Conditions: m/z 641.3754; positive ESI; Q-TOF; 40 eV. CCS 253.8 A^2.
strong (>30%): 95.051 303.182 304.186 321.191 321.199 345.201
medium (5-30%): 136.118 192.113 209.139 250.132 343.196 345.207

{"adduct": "[2M+H]+", "neutral_mass": "320.1848", "formula": "C16H24N4O3", "precursor_ion": "C32H49N8O6+", "fragments": "321.191 C16H25N4O3+; 303.182 C16H23N4O2+; 192.113 C10H14N3O+; 95.051 C6H7O+", "smiles": "Cn1nc(C2CC(O)C(CNC(=O)C=C3CCC3)C2)n(C)c1=O"}
